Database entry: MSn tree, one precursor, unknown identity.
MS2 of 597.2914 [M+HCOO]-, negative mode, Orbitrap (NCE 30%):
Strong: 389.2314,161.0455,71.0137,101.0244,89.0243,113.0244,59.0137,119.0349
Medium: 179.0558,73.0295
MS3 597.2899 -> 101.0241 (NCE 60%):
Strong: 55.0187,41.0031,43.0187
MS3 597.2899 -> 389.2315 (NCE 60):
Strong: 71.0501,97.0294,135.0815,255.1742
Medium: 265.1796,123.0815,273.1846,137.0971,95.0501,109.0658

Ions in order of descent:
C30H45O12- -(C26H40O9)-> C4H5O3-
C30H45O12- -(C7H12O7)-> C23H33O5-
{"formula": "C29H44O10", "smiles": "CC12CCC(OC3OC(CO)C(O)C(O)C3O)CC1(O)CCC1C2CCC2(C)C(C3=CC(=O)OC3)CCC12O", "main_family": "Apocynaceae"}
